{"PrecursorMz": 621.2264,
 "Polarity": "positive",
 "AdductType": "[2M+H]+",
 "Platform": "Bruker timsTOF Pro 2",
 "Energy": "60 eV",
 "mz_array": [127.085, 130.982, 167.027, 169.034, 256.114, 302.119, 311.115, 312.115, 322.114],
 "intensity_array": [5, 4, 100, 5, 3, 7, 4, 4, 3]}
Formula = C15H19ClN2O3
Precursor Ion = C30H39Cl2N4O6+
Fragments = 167.027 C9H8ClO+, 127.085 C6H11N2O+
Smiles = c1(C(=O)N2CCCC(O)(C(N)=O)C2)cc(C)c(Cl)cc1C
